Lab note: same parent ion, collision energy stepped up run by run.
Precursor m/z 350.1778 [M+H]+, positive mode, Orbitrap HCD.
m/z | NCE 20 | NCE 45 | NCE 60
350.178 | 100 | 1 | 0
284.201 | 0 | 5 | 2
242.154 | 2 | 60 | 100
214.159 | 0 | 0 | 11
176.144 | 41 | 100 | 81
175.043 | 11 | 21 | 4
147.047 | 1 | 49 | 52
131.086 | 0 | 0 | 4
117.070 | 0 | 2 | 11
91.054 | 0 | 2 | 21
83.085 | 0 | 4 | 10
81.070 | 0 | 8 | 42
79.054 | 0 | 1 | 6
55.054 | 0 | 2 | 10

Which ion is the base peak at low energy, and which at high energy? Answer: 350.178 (C19H28NO3S+) and 242.154 (C16H20NO+), respectively.
{"fragments": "242.154 C16H20NO+, 214.159 C15H20N+, 176.144 C12H18N+, 175.043 C7H11O3S+, 147.047 C6H11O2S+, 117.070 C9H9+, 91.054 C7H7+, 83.085 C6H11+", "formula": "C19H27NO3S", "smiles": "O=C(CC1CCCS(=O)(=O)C1)N1CCC(Cc2ccccc2)CC1", "name": "3-[2-(4-benzylpiperidin-1-yl)-2-oxoethyl]-1lambda6-thiane-1,1-dione"}
